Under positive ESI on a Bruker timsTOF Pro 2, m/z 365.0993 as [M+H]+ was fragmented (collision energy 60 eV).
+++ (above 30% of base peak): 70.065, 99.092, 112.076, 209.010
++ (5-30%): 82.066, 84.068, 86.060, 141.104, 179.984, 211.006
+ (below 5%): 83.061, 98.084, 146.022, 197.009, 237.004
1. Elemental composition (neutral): C14H16ClF3N4O2
2. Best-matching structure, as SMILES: CC(=O)N1CCN(CC(=O)Nc2ncc(C(F)(F)F)cc2Cl)CC1
